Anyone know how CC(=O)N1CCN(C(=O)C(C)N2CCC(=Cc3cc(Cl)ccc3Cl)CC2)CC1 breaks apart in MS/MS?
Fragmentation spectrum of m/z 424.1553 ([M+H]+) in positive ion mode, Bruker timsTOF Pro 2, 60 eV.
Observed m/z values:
268.0660:100[C14H16Cl2N+] 158.9768:40 162.0232:15[C10H7Cl+] 155.0855:15[C12H11+] 190.0545:15[C12H11Cl+] 95.0731:15[C6H9N+] 196.9924:11[C10H7Cl2+] 154.0779:9[C12H10+] 182.9764:7[C9H5Cl2+] 232.0887:7[C14H15ClN+]
